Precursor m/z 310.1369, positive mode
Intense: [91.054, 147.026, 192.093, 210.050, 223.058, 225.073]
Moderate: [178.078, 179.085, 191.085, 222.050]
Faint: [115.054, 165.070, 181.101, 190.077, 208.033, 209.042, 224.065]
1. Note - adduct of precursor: [M+H]+
2. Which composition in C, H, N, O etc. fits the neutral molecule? C18H19N3S
3. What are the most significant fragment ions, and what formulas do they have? 225.073 C15H13S+; 223.058 C15H11S+; 210.050 C14H10S+; 192.093 C15H12+; 191.085 C15H11+; 178.078 C14H10+; 147.026 C9H7S+; 91.054 C7H7+
4. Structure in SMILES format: c1ccc2c(c1)CSc1ccccc1C2CNC1=NCCN1
5. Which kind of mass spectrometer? Orbitrap ID-X
6. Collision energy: NCE 60
